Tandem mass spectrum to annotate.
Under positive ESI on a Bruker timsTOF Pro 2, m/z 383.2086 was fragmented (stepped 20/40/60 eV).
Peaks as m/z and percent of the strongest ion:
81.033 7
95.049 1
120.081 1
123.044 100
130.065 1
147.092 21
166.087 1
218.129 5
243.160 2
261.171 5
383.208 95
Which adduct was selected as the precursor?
[M+H]+
What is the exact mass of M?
382.2005
Precursor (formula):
C21H27N4O3+
List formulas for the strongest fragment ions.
261.171 C14H21N4O+; 218.129 C12H16N3O+; 147.092 C9H11N2+; 123.044 C7H7O2+; 81.033 C5H5O+
Peak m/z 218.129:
C12H16N3O+
The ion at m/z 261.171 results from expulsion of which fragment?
C7H6O2
Give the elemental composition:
C21H26N4O3
Rings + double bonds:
11
Key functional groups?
amide, aniline nitrogen, pyridine, piperazine, pyrrolidine, furan
Structural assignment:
N1(C(=O)c2cc(N3CCCC3)ccn2)CCN(C(=O)c2cc(C)oc2C)CC1
Record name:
1-(2,5-dimethylfuran-3-carbonyl)-4-[4-(pyrrolidin-1-yl)pyridine-2-carbonyl]piperazine
